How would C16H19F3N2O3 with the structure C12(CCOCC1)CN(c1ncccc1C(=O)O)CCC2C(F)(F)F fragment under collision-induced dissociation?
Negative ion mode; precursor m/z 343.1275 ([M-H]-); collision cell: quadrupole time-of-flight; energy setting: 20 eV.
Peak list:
strong (>30%): 189.103 [C11H13N2O-] 343.128 [C16H18F3N2O3-] 299.138 [C15H18F3N2O-]
medium (5-30%): 239.119 [C15H15N2O-] 279.132 [C15H17F2N2O-] 171.093 [C11H11N2-] 183.074 [C9H9F2N2-] 229.114
Ion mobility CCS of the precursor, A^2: 172.2
